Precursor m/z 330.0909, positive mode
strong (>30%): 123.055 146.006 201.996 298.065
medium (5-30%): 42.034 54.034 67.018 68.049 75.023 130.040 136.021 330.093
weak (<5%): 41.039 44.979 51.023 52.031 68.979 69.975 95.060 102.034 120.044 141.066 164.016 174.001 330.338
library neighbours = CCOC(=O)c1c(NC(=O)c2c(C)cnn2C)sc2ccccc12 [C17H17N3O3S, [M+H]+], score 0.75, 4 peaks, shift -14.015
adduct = [M+H]+
candidate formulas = C14H9F2N7O (-0.1 ppm), C16H15N3O3S (+0.6 ppm), C11H10F3N7O2 (-3.6 ppm); 37 CHNOPSFCl formulas within 5 ppm
formula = C16H15N3O3S
fragments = 201.996 C10H4NO2S+; 146.006 C8H4NS+; 123.055 C6H7N2O+
smiles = COC(=O)c1sc2ccccc2c1NC(=O)c1c(C)cnn1C
instrument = Orbitrap ID-X, MSn scans merged into one pseudo-MS2
collision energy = stepped or merged NCE 20/30/40/60
